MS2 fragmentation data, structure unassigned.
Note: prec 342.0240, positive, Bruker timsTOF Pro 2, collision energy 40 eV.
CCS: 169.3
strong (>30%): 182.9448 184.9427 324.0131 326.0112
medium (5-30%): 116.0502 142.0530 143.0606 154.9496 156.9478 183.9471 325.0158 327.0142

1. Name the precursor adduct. [M+H]+
2. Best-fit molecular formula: C16H12BrN3O
3. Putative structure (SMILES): O=C(Nc1ccn(-c2ccccc2)n1)c1ccccc1Br
